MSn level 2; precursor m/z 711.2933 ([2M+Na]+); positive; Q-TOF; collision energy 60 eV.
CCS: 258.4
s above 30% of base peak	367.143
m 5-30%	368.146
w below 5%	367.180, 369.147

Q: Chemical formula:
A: C14H24N4O4S
